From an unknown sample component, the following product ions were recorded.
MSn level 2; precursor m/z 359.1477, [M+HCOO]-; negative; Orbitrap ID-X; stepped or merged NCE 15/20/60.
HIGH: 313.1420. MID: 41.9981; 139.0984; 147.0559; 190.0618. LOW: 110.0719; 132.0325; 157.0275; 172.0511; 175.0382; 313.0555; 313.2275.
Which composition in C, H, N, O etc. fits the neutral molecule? C15H18N6O2
Report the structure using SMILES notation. CC(C)c1n[nH]c(CNC(=O)c2ccc3[nH]c(=O)n(C)c3c2)n1
